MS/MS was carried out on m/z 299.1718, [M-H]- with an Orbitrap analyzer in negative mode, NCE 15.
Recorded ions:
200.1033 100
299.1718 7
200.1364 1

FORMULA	C13H24N4O4
PRECURSOR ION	C13H23N4O4-
SMILES	CCCCNC(=O)NC(=O)CN1CCCC(O)(C(N)=O)C1
